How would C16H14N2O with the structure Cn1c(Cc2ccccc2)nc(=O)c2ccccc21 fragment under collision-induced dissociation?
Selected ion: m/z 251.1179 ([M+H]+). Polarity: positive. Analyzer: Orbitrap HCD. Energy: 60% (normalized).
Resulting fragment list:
strong (>30%): 91.0540 [C7H7+] 104.0492 146.0598 148.0755 193.0886 235.0868 [C15H11N2O+] 251.1180 [C16H15N2O+]
medium (5-30%): 106.0649 118.0650 133.0520 133.0758 [C8H9N2+] 208.0997 [C14H12N2+]
